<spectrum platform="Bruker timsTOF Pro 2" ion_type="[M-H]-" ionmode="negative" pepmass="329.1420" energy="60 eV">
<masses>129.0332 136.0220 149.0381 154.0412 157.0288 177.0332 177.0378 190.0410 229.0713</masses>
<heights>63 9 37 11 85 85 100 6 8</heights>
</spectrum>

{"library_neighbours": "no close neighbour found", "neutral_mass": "330.1492", "formula": "C17H19FN4O2", "fragments": "154.0412 C9H4N3-", "groups": "lactam; methoxy; benzene ring; piperidine; pyrimidine; aryl fluoride", "smiles": "Fc1c(OC)ccc2c(NC3CC(=O)N4CCCCC34)ncnc12"}
